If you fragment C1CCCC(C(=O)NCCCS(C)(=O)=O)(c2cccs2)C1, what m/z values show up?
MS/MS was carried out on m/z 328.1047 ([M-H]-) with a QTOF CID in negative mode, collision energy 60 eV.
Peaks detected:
'63.9638': 400
'78.9863': 335
'96.0048': 85
'109.0123': 184
'122.0191': 999
'135.0263': 294
'137.0421': 721
'163.0603': 199
Collision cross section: 174.2
